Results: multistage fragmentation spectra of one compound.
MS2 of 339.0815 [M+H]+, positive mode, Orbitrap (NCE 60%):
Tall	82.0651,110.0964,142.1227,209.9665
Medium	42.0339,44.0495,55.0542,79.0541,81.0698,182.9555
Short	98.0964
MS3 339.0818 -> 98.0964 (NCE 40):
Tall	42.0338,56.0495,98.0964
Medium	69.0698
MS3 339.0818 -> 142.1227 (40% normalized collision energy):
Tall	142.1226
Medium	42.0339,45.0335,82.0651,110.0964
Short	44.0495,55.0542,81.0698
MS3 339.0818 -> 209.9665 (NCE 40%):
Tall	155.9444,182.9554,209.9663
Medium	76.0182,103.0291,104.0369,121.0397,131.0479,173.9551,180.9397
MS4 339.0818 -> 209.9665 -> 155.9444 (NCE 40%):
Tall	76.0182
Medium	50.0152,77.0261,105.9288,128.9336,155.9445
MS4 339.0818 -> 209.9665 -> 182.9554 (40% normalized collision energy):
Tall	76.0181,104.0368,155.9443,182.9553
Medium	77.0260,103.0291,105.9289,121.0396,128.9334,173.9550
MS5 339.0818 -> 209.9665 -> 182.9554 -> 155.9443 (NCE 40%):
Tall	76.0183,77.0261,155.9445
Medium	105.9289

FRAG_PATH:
C14H20BrN4O+ -(C8H8BrN3O)-> C6H12N+
C14H20BrN4O+ -(C6H4BrN3)-> C8H16NO+
C14H20BrN4O+ -(C7H15NO)-> C7H5BrN3+ -(C2H2N2)-> C5H3BrN+
C14H20BrN4O+ -(C7H15NO)-> C7H5BrN3+ -(CHN)-> C6H4BrN2+ -(CHN)-> C5H3BrN+
Question: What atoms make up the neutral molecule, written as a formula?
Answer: C14H19BrN4O
Question: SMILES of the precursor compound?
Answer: c1(NCC2(COC)CCNCC2)ncc(Br)cc1C#N
